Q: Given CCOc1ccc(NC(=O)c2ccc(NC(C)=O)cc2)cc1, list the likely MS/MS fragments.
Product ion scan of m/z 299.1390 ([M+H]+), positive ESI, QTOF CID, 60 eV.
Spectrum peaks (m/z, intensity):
<mass_to_charge>65.039 92.049 93.034 94.065 108.044 120.045 121.028</mass_to_charge>
<rel>10 75 3 4 3 100 5</rel>
Collision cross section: 177.2
